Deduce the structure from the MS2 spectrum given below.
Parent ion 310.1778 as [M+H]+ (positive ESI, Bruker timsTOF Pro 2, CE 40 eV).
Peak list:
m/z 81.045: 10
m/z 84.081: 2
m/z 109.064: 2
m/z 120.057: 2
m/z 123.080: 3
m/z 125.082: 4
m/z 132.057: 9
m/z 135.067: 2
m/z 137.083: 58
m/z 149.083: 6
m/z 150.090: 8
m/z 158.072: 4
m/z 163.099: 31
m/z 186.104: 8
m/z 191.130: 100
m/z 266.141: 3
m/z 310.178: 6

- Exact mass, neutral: 309.1702
- Formula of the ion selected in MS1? C16H20N7+
- Interpreted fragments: 191.130 C10H15N4+, 186.104 C11H12N3+, 163.099 C8H11N4+, 150.090 C7H10N4+, 149.083 C7H9N4+, 137.083 C6H9N4+, 132.057 C7H6N3+, 81.045 C4H5N2+
- m/z 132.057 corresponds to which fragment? C7H6N3+
- Which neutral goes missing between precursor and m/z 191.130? C6H5N3
- Formula: C16H19N7
- how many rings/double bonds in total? 11
- Which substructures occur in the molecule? aniline nitrogen, nitrile, pyridine, pyrrolidine, pyrimidine
- Annotation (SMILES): c1ccc(C#N)nc1NCC1CCCN1c1cc(NC)ncn1
